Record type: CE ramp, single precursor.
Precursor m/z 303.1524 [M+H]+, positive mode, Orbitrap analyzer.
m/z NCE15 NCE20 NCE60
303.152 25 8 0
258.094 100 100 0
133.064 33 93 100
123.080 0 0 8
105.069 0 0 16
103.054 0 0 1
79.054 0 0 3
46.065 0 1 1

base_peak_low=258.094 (C15H16NOS+); base_peak_high=133.064 (C9H9O+)
fragments	258.094 C15H16NOS+; 133.064 C9H9O+; 105.069 C8H9+
formula	C17H22N2OS
smiles	Cc1ccc(C(=O)NCC(c2ccsc2)N(C)C)cc1C
